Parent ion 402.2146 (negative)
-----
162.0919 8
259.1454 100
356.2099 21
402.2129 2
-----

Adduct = [M+HCOO]-
Neutral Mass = 357.2165
Formula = C19H27N5O2
Smiles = n1cn(C)c(CC2(O)CCCN(CC(=O)NCc3ccccc3C)C2)n1
Instrument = Bruker timsTOF Pro 2
Collision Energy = 20 eV
Ccs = 195.3
